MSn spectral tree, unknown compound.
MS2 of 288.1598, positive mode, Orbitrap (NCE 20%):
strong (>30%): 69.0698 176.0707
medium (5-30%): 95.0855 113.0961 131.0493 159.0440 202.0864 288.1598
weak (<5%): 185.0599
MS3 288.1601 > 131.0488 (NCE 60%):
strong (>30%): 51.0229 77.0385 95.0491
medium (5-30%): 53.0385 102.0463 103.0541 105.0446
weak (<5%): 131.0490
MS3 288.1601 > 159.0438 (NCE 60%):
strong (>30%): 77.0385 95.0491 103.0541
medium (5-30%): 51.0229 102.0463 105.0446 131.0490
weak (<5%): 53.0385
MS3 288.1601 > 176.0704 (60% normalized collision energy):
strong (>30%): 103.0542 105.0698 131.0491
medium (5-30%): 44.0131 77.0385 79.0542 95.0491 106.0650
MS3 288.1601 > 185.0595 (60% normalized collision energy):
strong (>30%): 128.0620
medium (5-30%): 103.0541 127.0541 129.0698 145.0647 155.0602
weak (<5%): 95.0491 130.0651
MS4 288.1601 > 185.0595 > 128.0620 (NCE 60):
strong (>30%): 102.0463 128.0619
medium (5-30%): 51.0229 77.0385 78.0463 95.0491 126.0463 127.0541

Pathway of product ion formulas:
C17H22NO3+ -(C8H15NO2)-> C9H7O+
C17H22NO3+ -(C7H15NO)-> C10H7O2+
C17H22NO3+ -(C7H12O)-> C10H10NO2+
C17H22NO3+ -(C5H13NO)-> C12H9O2+
{"adduct": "[M+H]+", "formula": "C17H21NO3", "smiles": "CC1CC(NC(=O)Cc2coc3ccccc23)CC(C)O1"}
